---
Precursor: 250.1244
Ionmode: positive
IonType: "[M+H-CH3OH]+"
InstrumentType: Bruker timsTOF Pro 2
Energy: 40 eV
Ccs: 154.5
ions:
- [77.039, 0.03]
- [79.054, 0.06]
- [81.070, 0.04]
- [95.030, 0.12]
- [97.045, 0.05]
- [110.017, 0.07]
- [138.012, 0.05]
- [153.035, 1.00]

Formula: C15H20FNO3
Fragments: 153.035 C8H6FO2+; 110.017 C6H3FO+; 95.030 C6H4F+
Smiles: COCC1(CCNC(=O)c2cc(F)ccc2OC)CC1
